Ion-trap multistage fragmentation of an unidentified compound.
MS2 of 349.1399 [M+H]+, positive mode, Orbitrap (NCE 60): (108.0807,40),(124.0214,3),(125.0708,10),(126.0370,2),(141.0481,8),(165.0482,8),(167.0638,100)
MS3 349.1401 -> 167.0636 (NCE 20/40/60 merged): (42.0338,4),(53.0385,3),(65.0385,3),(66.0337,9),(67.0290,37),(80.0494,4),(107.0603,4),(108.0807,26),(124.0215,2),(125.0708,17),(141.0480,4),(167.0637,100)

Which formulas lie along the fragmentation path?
C18H25N2OS2+ -(C10H14OS)-> C8H11N2S+
State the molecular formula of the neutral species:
C18H24N2OS2
Annotation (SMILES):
Cc1cc(C)nc(SCC[S+]([O-])c2ccc(C(C)(C)C)cc2)n1
